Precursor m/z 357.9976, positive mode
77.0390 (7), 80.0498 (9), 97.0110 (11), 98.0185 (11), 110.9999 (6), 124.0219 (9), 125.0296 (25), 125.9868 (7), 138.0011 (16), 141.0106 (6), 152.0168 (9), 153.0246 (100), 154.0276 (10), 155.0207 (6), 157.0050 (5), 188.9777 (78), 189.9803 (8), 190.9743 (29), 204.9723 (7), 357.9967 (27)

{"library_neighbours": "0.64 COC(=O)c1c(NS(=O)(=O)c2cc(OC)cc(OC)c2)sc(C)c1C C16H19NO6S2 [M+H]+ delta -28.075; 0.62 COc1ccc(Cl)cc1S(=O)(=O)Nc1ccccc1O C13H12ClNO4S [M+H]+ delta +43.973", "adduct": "[M+H-CH3OH]+", "candidate_formulas": "C15H16ClNO5S2 (+1.8 ppm), C10H16NO11PS (-4.2 ppm), C10H20Cl2F2NO4PS (-7.8 ppm); 190 CHNOPSFCl formulas within 10 ppm", "formula": "C15H16ClNO5S2", "fragments": "204.9723 C7H6ClO3S+, 188.9777 C7H6ClO2S+, 153.0246 C7H7NOS+, 152.0168 C7H6NOS+, 138.0011 C6H4NOS+, 125.0296 C6H7NS+, 124.0219 C6H6NS+, 77.0390 C6H5+", "groups": "ester, methoxy, sulfonamide, benzene ring, thiophene, aryl chloride", "name": "methyl 2-(3-chloro-4-methoxybenzenesulfonamido)-4,5-dimethylthiophene-3-carboxylate", "smiles": "COC(=O)c1c(NS(=O)(=O)c2ccc(OC)c(Cl)c2)sc(C)c1C", "instrument": "Bruker timsTOF Pro 2", "collision_energy": "stepped 20/40/60 eV", "ccs": "176.3"}
